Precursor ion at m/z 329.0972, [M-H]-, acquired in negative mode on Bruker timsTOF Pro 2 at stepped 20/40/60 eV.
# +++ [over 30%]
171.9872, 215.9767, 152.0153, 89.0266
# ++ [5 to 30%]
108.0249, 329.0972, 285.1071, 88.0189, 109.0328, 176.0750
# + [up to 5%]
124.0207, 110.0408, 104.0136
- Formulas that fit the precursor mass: C14H19FN2O4S (-1.5 ppm), C11H17F3N2O6 (+1.8 ppm), C15H20F2N2S2 (+2.7 ppm), C12H24FO5PS (-6.5 ppm); 74 CHNOPSFCl formulas within 10 ppm
- Composition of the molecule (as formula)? C14H19FN2O4S
- What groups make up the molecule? carboxylic acid, aniline nitrogen, sulfonamide, benzene ring, aryl fluoride
- In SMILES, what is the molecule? CN(C1CCCCC1)S(=O)(=O)Nc1ccc(F)c(C(=O)O)c1
